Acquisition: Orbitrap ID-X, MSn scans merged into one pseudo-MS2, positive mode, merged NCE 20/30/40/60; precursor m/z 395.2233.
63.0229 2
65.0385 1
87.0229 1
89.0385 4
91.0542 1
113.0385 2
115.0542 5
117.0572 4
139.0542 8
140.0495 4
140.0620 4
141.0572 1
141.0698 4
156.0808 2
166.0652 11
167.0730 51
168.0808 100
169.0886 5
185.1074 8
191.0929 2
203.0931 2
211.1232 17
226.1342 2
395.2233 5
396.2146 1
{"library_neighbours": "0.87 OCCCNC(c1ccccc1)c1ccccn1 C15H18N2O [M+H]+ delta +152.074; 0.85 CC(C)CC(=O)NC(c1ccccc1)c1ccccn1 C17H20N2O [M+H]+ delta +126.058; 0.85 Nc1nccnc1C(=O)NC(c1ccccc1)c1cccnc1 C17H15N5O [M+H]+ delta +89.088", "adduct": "[M+H]+", "neutral_mass": "394.2157", "candidate_formulas": "C26H26N4 (+0.7 ppm), C22H31FO5 (+1.2 ppm), C15H28F6N4O (-1.8 ppm), C16H32FN4O4P (+3.8 ppm), C22H34O4S (-4.5 ppm); 30 CHNOPSFCl formulas within 5 ppm", "formula": "C26H26N4", "fragments": "211.1232 C14H15N2+; 185.1074 C12H13N2+; 169.0886 C12H11N+; 168.0808 C12H10N+; 167.0730 C12H9N+; 166.0652 C12H8N+; 139.0542 C11H7+; 115.0542 C9H7+", "class": "Pyridines and derivatives / Phenylpyridines", "smiles": "c1ccc(-c2ccc(CNCCNCc3ccc(-c4ccccn4)cc3)cc2)nc1"}
